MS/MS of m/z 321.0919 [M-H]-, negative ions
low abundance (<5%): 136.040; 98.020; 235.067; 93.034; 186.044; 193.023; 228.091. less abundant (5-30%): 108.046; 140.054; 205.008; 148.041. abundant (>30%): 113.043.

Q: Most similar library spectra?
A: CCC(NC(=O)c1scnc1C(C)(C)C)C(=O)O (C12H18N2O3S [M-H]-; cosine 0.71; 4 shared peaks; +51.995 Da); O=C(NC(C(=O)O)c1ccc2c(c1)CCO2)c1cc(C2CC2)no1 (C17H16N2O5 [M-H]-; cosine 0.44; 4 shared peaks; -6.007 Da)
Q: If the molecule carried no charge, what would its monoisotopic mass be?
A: 322.0987
Q: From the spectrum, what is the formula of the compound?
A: C15H18N2O4S
Q: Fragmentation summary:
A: 205.008 C9H5N2O2S-; 140.054 C7H10NS-; 108.046 C6H6NO-
Q: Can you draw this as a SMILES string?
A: Cc1oc(CNC(=O)c2scnc2C(C)(C)C)cc1C(=O)O
Q: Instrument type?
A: Bruker timsTOF Pro 2
Q: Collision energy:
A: 40 eV
Q: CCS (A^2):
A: 189.6
